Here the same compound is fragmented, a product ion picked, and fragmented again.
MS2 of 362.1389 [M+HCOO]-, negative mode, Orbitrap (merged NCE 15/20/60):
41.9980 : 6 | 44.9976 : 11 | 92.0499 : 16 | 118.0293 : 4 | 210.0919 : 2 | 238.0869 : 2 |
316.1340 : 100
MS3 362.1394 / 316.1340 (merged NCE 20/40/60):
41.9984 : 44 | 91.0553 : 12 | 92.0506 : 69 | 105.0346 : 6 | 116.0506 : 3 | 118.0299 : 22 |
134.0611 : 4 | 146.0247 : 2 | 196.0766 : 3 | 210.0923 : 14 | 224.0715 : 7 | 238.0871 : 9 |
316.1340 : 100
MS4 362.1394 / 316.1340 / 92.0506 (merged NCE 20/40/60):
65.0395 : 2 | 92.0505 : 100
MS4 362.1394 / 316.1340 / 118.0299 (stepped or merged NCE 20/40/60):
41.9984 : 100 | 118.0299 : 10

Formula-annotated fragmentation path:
C22H20NO4-, minus CH2O2 gives C21H18NO2-, minus C15H12O2 gives C6H6N-
C22H20NO4-, minus CH2O2 gives C21H18NO2-, minus C14H14O gives C7H4NO-
Formula: C21H19NO2
Smiles: c1cc(C(=O)Nc2cccc(C(O)c3ccccc3)c2)ccc1C
